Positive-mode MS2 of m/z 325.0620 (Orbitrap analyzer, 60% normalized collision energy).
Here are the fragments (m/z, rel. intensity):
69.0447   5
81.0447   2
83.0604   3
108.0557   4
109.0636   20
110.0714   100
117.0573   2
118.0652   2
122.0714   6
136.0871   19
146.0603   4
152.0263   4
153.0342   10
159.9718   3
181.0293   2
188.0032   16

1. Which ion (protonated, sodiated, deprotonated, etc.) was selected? [M+H]+
2. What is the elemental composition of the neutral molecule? C14H14Cl2N4O
3. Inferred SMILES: CC(C(=O)Nc1cc(Cl)ccc1Cl)N1CCn2ccnc21
